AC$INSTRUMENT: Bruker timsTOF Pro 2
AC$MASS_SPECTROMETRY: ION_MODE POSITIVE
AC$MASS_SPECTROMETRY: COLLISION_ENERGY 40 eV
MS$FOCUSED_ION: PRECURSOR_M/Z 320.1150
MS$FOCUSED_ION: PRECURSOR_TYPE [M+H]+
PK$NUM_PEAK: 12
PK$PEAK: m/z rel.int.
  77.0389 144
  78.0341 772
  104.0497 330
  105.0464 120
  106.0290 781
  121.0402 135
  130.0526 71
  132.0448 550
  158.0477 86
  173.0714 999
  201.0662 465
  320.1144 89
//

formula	C17H13N5O2
rdbe	14
name	2-(5-{6-cyclopropyl-3-methyl-[1,2]oxazolo[5,4-b]pyridin-4-yl}-1,2,4-oxadiazol-3-yl)pyridine
smiles	c1(-c2nc(-c3ccccn3)no2)cc(C2CC2)nc2onc(C)c12
